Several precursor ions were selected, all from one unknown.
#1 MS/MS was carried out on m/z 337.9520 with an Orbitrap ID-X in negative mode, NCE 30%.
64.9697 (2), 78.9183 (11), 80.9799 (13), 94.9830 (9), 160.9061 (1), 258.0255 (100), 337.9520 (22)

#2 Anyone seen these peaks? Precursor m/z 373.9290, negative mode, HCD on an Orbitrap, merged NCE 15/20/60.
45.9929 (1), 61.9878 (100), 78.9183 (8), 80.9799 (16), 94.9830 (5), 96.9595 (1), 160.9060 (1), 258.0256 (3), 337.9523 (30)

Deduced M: 338.9593 from 337.9520 as [M-H]-; 338.9596 from 373.9290 as [M+Cl]-.
Give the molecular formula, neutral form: C10H14BrNO3S2
Which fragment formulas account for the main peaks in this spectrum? from the [M+Cl]- precursor, 337.9523 C10H13BrNO3S2-, 80.9799 C4HS-, 78.9183 Br-
Can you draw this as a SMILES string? O=S(=O)(NCC1CCOCC1)c1ccc(Br)s1
